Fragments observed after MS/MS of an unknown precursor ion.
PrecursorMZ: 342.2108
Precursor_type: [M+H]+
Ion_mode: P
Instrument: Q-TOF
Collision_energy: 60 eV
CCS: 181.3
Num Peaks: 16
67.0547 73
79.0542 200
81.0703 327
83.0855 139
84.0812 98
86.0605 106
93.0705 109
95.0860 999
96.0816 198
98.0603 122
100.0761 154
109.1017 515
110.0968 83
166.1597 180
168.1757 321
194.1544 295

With [M+H]+ as the ion type, we get M = 342.2108 - 1.0073 = 341.2035.
Taking C18H31NO3S from the 23 candidates at 10 ppm (+3.1 ppm error, RDBE 4).
Product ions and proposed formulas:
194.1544 C12H20NO+, loss of C6H12O2S
168.1757 C11H22N+, loss of C7H10O3S
109.1017 C8H13+, loss of C10H19NO3S
96.0816 C6H10N+, loss of C12H22O3S
95.0860 C7H11+, loss of C11H21NO3S
81.0703 C6H9+, loss of C12H23NO3S
79.0542 C6H7+, loss of C12H25NO3S
Structural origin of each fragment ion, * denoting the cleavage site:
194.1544 *C(=O)N1CCCC2(CCCCCC2)C1
168.1757 *N1CCCC2(CCCCCC2)C1
95.0860 *C1(*)CCCCCC1
81.0703 *CCCCCC*
Conclusion: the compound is CS(=O)(=O)CC1(CC(=O)N2CCCC3(CCCCCC3)C2)CC1, formula C18H31NO3S.
